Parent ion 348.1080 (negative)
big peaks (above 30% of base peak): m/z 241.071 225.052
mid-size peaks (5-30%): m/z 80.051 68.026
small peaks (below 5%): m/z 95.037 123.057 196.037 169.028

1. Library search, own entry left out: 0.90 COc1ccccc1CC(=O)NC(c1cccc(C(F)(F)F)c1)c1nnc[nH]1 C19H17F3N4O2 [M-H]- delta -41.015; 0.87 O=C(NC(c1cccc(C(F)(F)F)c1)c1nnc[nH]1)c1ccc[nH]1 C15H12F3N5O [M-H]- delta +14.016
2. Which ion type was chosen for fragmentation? [M-H]-
3. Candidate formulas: C16H14F3N5O (+0.7 ppm), C13H16ClN9O (-3.9 ppm), C13H20F5NO2S (+5.1 ppm); 81 CHNOPSFCl formulas within 10 ppm
4. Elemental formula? C16H14F3N5O
5. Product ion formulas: 241.071 C10H8F3N4-; 123.057 C6H7N2O-; 95.037 C3H3N4-; 68.026 C2H2N3-
6. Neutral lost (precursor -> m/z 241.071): C6H5NO
7. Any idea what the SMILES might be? Cc1[nH]ccc1C(=O)NC(c1cccc(C(F)(F)F)c1)c1nnc[nH]1
8. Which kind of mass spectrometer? Bruker timsTOF Pro 2
9. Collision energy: 40 eV
10. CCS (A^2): 183.3
